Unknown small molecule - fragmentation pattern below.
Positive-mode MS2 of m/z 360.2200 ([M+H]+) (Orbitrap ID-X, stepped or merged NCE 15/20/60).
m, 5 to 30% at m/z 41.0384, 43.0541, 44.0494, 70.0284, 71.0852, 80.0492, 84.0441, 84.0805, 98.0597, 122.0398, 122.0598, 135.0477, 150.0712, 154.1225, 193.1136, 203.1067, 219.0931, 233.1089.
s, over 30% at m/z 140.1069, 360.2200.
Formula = C19H26FN5O
Groups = amide, aniline nitrogen, benzene ring, piperazine, aryl fluoride
Smiles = CC(C)CCn1cc(C(=O)N2CCN(c3cccc(F)c3)CC2C)nn1
Name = 4-(3-fluorophenyl)-2-methyl-1-[1-(3-methylbutyl)-1H-1,2,3-triazole-4-carbonyl]piperazine
